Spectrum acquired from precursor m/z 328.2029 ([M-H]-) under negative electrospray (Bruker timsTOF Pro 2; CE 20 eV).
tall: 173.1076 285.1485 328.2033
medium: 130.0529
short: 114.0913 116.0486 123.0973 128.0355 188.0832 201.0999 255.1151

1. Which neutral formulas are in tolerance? C19H27N3O2 (-0.5 ppm), C11H29ClFN7O (-1.3 ppm), C16H31ClF3N (+1.4 ppm); 18 CHNOPSFCl formulas within 10 ppm
2. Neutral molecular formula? C19H27N3O2
3. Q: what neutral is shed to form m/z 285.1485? C3H7
4. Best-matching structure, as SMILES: CC(C)N(Cc1ccc(C#N)cc1)C(=O)CNC(=O)CC(C)(C)C
